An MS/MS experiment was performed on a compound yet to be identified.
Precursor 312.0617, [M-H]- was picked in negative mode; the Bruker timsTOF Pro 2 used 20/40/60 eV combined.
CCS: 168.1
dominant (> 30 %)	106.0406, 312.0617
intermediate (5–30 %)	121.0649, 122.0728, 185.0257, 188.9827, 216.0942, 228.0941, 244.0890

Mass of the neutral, [M-H]- basis: 312.0617 + 1.0073 = 313.0690 Da
Taking C13H13F2N3O2S from the 61 candidates at 10 ppm (-2.2 ppm error, RDBE 8).
Diagnostic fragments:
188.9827 C7H3F2O2S-, loss of C6H9N3
122.0728 C6H8N3-, loss of C7H4F2O2S
106.0406 C5H4N3-, loss of C8H8F2O2S
Annotated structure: 1-(2,4-difluorophenyl)-N-(4,6-dimethylpyrimidin-2-yl)methanesulfonamide (C13H13F2N3O2S), Cc1cc(C)nc(NS(=O)(=O)Cc2ccc(F)cc2F)n1
